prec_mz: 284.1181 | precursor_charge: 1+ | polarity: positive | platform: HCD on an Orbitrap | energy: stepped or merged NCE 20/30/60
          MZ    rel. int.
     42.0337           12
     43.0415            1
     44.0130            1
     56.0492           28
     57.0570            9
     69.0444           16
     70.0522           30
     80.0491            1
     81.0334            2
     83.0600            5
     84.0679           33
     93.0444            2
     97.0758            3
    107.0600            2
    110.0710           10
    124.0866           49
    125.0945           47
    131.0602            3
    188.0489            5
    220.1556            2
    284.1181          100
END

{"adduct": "[M+H]+", "formula": "C11H17N5O2S", "name": "N-(3-ethyl-1-methyl-1H-pyrazol-4-yl)-1,4-dimethyl-1H-pyrazole-5-sulfonamide", "smiles": "n1(C)cc(NS(=O)(=O)c2c(C)cnn2C)c(CC)n1"}
